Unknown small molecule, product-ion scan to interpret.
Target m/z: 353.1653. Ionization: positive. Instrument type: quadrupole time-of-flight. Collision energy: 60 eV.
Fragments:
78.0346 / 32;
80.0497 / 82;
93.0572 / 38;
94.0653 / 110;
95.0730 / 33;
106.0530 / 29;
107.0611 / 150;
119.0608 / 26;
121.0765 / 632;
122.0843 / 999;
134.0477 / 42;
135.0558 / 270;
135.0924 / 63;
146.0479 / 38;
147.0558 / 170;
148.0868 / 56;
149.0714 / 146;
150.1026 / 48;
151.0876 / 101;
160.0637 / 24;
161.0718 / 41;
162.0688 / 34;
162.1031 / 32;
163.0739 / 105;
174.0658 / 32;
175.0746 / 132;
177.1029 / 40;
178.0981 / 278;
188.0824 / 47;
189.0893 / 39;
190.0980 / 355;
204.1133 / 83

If [M+H]+ is correct, the neutral compound is 353.1653 - 1.0073 = 352.1580 Da.
56 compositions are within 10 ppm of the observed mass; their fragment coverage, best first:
C21H21FN2O2 -1.9 ppm, 100%
C16H24N4O3S +3.2 ppm, 100%
C14H21FN8S -3.9 ppm, 100%
C18H22F2N2O3 -5.2 ppm, 100%
C16H22ClFN6 +0.5 ppm, 99%
Explained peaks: C16H24N4O3S ties C21H21FN2O2. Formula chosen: C16H24N4O3S (+3.2 ppm, RDBE 7).
Assign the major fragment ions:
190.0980 C10H12N3O+, loss of C6H13NO2S
178.0981 C9H12N3O+, loss of C7H13NO2S
135.0558 C7H7N2O+, loss of C9H18N2O2S
122.0843 C7H10N2+, loss of C9H15N2O3S
121.0765 C7H9N2+, loss of C9H16N2O3S
Proposed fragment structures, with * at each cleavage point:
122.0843 *c1ccc(N(C)C)nc1
121.0765 *c1ccc(N(C)C)nc1
Answer: N-cyclopentyl-1-[6-(dimethylamino)pyridine-3-carbonyl]azetidine-3-sulfonamide; C16H24N4O3S; CN(C)c1ccc(C(=O)N2CC(S(=O)(=O)NC3CCCC3)C2)cn1
Heads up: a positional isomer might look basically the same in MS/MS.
